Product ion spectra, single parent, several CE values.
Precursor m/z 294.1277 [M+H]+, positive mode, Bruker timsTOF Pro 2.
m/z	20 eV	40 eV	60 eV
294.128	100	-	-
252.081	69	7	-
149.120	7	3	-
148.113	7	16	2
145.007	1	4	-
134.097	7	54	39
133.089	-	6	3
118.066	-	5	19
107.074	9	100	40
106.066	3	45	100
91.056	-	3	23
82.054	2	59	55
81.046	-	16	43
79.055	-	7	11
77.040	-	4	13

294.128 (C14H20N3O2S+) rules the low-energy spectrum, and 106.066 (C7H8N+) rules the high-energy one.
Fragment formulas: 252.081 C11H14N3O2S+; 148.113 C10H14N+; 134.097 C9H12N+; 107.074 C7H9N+; 106.066 C7H8N+; 91.056 C7H7+; 82.054 C4H6N2+; 81.046 C4H5N2+
Identify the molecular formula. C14H19N3O2S
Chemical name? 1-methyl-N-(2-methylphenyl)-N-(propan-2-yl)-1H-pyrazole-4-sulfonamide
Structural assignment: Cc1ccccc1N(C(C)C)S(=O)(=O)c1cnn(C)c1
